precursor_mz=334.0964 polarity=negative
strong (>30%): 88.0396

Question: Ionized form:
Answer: [M-H]-
Question: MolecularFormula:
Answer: C16H18ClN3O3
Question: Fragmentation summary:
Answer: 88.0396 C3H6NO2-
Question: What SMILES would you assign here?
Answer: Cc1nn(-c2ccc(Cl)cc2)c(C)c1CC(=O)NC(C)C(=O)O
Question: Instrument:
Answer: Bruker timsTOF Pro 2
Question: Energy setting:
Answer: 60 eV
Question: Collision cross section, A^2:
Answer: 182.4
